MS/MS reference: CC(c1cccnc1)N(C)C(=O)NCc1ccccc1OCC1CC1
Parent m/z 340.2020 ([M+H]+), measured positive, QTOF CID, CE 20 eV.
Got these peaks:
106.065:148[C7H8N+] 107.049:47[C7H7O+] 119.050:108[C8H7O+] 133.065:94[C9H9O+] 137.108:24[C8H13N2+] 161.097:286[C11H13O+] 180.114:156[C9H14N3O+] 191.154:40[C12H19N2+] 234.161:72 286.156:265[C16H20N3O2+] 340.202:999[C20H26N3O2+]
